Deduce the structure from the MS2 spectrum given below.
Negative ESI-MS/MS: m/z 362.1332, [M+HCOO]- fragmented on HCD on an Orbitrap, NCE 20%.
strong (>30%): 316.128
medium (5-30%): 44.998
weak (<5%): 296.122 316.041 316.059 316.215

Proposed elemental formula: C14H18F3N3O2
Any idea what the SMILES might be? Cn1cc(C(=O)NC2CCN(CC(F)(F)F)CC2)ccc1=O
